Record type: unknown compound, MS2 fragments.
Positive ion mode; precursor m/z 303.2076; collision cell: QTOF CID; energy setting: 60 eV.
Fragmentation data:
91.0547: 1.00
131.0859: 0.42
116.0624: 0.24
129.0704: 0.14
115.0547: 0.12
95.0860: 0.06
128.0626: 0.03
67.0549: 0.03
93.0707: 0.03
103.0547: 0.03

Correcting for [M+H]+, the parent compound comes out at 303.2076 - 1.0073 = 302.2003 Da.
Considering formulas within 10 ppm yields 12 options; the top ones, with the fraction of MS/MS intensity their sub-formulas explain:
C11H26N8S +0.7 ppm, 53%
C18H26N2O2 +3.0 ppm, 100%
C11H23FN8O +8.1 ppm, 66%
C13H24F2N6 -9.0 ppm, 66%
Record: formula C18H26N2O2; mass accuracy +3.0 ppm; RDBE 7; chosen by fragment support.
Main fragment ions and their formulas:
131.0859 C10H11+, loss of C8H16N2O2
129.0704 C10H9+, loss of C8H18N2O2
128.0626 C10H8+, loss of C8H19N2O2
116.0624 C9H8+, loss of C9H19N2O2
115.0547 C9H7+, loss of C9H20N2O2
95.0860 C7H11+, loss of C11H16N2O2
91.0547 C7H7+, loss of C11H20N2O2; benzyl/tropylium
67.0549 C5H7+, loss of C13H20N2O2
What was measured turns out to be O=C(NC1CCC(CO)CC1)NC1CCc2ccccc2C1, i.e. C18H26N2O2.
